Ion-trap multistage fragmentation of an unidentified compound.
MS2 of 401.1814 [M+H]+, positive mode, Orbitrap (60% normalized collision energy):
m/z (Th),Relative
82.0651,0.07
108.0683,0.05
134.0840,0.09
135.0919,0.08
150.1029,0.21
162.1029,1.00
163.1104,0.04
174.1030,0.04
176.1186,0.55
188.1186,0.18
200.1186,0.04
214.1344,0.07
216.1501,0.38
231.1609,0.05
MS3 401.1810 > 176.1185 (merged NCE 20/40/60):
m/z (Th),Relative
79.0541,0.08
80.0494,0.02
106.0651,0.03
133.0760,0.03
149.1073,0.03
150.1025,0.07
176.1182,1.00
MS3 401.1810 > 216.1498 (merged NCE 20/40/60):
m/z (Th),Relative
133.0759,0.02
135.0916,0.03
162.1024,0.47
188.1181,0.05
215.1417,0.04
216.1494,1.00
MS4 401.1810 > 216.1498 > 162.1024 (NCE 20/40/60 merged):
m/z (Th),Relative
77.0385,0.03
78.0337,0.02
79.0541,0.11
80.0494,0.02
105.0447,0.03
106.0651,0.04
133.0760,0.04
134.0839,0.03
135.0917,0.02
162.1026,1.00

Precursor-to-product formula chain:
C21H26FN4OS+ -(C11H12FNOS)-> C10H14N3+
C21H26FN4OS+ -(C8H8FNOS)-> C13H18N3+ -(C4H6)-> C9H12N3+
1. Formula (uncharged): C21H25FN4OS
2. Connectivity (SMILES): O=C(CSc1ccc(F)cc1)NC1CCN(c2cc3c(nn2)CCCC3)CC1
